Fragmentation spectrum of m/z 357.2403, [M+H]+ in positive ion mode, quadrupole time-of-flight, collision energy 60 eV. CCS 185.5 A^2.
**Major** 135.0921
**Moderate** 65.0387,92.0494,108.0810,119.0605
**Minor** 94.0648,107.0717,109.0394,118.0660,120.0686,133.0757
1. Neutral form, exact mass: 356.2325
2. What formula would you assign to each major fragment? 135.0921 C8H11N2+; 133.0757 C8H9N2+; 120.0686 C7H8N2+; 119.0605 C7H7N2+; 108.0810 C7H10N+; 94.0648 C6H8N+; 92.0494 C6H6N+
3. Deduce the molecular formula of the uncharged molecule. C19H28N6O
4. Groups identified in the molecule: lactam, secondary amine, aniline nitrogen, pyridine, imidazole
5. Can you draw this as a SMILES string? c1(N(C)C)ccncc1CNCC1CC(=O)N(CC)C1c1nccn1C
